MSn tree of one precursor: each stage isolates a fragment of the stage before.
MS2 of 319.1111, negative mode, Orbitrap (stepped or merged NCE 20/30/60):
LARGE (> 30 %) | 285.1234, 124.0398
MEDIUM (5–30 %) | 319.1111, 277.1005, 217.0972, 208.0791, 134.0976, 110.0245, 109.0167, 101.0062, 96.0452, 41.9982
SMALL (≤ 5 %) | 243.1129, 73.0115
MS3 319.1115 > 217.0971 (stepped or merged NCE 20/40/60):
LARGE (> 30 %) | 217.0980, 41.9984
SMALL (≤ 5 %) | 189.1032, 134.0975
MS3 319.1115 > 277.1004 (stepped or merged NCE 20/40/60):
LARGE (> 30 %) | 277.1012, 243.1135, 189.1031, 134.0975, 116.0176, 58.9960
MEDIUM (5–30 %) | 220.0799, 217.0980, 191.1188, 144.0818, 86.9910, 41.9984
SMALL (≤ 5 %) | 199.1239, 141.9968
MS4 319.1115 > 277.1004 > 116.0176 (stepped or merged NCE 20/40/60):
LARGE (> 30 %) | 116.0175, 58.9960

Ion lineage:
C16H19N2O3S- -(C4H6OS)-> C12H13N2O2-
C16H19N2O3S- -(C2H2O)-> C14H17N2O2S- -(C10H11NO)-> C4H6NOS-
{"adduct": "[M-H]-", "formula": "C16H20N2O3S", "smiles": "Cc1cc(C)c(NC(=O)CN2C(=O)CSC(C)C2=O)c(C)c1"}
